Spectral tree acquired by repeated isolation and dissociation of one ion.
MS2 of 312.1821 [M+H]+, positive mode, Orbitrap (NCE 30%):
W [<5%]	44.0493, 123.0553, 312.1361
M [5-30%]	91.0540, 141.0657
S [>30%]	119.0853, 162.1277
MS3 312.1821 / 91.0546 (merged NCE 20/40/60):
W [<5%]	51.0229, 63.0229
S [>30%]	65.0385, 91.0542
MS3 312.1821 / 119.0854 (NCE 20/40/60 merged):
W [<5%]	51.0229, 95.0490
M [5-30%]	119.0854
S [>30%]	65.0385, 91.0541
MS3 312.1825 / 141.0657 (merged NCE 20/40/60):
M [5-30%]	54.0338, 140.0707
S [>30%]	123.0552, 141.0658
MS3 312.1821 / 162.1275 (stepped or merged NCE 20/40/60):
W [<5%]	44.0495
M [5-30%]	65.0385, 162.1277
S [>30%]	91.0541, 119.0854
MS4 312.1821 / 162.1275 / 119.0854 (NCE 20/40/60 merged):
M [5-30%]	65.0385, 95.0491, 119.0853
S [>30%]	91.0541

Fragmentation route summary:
C17H22N5O+, minus C10H15N5O gives C7H7+
C17H22N5O+, minus C8H11N5O gives C9H11+
C17H22N5O+, minus C6H6N4O gives C11H16N+, minus C2H5N gives C9H11+
Formula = C17H21N5O
Smiles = CC(CN(C)Cc1nnc2c(=O)n(C)ccn12)c1ccccc1
